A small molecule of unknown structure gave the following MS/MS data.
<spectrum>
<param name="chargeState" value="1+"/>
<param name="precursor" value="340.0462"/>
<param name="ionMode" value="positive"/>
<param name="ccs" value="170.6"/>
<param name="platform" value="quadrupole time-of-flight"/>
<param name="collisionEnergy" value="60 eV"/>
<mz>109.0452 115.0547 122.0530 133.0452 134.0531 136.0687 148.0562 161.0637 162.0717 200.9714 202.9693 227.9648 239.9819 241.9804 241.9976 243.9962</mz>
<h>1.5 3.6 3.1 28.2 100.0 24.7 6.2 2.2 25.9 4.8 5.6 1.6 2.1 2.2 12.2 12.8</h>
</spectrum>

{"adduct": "[M+H]+", "formula": "C14H15BrFN3O", "smiles": "CCc1nnc(CN2CCc3c(Br)ccc(F)c3C2)o1", "name": "5-bromo-2-[(5-ethyl-1,3,4-oxadiazol-2-yl)methyl]-8-fluoro-1,2,3,4-tetrahydroisoquinoline"}
